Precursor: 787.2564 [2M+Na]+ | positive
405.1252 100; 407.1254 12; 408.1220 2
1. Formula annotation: C21H22N2O3S
2. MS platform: Bruker timsTOF Pro 2
3. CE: 60 eV
4. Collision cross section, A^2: 280.6
